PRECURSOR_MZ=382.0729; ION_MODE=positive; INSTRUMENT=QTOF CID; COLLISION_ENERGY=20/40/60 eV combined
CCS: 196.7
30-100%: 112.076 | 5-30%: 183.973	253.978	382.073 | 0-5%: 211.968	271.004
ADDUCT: [M+H]+
FORMULA: C17H17Cl2N3O3
SMILES: Cc1oc(-c2ccc(Cl)c(Cl)c2)nc1C(=O)NC1CCN(C)C(=O)C1
